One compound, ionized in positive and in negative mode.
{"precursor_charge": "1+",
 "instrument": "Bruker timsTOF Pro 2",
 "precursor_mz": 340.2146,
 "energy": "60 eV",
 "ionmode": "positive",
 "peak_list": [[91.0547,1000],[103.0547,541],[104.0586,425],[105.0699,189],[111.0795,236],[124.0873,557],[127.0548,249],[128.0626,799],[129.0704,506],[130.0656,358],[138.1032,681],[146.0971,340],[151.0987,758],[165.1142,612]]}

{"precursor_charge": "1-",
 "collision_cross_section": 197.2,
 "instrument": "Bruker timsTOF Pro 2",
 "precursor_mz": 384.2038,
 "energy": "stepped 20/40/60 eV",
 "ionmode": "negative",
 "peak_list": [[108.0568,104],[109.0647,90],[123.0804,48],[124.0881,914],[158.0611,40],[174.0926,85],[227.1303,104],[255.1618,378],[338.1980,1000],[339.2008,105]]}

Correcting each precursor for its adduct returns 339.2073 from 340.2146 as [M+H]+; 339.2056 from 384.2038 as [M+HCOO]-.
- Composition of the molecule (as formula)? C19H25N5O
- Assign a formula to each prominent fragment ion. from the [M+H]+ precursor, 165.1142 C8H13N4+; 151.0987 C7H11N4+; 138.1032 C7H12N3+; 128.0626 C10H8+; 91.0547 C7H7+
- Output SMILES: CC(C)c1nnc2n1CCN(C(C(=O)NC1CC1)c1ccccc1)C2
